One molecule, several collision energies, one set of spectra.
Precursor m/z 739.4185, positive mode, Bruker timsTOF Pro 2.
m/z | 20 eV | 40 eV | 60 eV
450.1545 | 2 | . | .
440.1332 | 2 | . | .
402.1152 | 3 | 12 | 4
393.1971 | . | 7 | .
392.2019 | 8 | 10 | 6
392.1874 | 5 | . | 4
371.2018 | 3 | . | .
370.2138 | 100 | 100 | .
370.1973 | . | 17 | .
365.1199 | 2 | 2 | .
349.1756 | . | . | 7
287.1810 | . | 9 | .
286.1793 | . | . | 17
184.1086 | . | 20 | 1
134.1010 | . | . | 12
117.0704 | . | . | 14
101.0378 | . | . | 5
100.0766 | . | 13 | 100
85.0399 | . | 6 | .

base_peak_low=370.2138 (C21H28N3O3+); base_peak_high=100.0766 (C5H10NO+)
{"adduct": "[2M+H]+", "fragments": "370.2138 C21H28N3O3+, 286.1793 C18H24NO2+, 184.1086 C8H14N3O2+, 117.0704 C9H9+, 100.0766 C5H10NO+", "formula": "C21H27N3O3", "smiles": "COC1CC(c2nnc(C)o2)N(C(=O)CC=Cc2ccc(C(C)C)cc2)C1"}
